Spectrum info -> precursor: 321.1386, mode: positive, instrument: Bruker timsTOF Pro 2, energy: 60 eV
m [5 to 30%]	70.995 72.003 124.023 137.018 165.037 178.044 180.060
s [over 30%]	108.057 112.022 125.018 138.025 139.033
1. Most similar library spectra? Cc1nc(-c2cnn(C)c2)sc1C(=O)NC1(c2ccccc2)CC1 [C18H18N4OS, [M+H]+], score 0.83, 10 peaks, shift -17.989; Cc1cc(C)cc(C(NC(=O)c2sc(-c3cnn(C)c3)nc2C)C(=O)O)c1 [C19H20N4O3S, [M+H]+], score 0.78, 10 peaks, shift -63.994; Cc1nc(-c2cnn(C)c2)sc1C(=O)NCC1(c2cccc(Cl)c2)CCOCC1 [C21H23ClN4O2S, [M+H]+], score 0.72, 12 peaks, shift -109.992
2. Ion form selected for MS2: [M+H]+
3. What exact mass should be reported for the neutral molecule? 320.1307
4. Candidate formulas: C13H14F2N8 (+1.2 ppm), C15H20N4O2S (+2.0 ppm), C14H24O6S (+6.1 ppm); 47 CHNOPSFCl formulas within 10 ppm
5. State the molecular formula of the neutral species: C15H20N4O2S
6. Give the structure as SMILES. Cc1nc(-c2cnn(C)c2)sc1C(=O)NCCC1CCCO1
